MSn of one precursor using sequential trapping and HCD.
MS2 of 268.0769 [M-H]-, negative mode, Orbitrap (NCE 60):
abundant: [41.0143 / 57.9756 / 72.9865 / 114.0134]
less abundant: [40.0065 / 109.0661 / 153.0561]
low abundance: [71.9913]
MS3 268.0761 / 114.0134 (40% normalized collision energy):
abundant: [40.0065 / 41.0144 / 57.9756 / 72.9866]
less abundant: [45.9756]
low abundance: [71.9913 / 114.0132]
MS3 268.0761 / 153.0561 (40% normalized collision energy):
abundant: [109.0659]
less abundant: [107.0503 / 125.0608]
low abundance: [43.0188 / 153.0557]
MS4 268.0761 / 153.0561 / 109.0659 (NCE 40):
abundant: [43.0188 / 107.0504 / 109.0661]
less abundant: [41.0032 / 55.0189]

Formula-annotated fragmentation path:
C11H14N3O3S-, minus C8H10O3 gives C3H4N3S-
C11H14N3O3S-, minus C3H5N3S gives C8H9O3-, minus CO2 gives C7H9O-
Formula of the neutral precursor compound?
C11H15N3O3S
Structure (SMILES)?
Cc1nnc(NC(=O)C2CCCCC2C(=O)O)s1
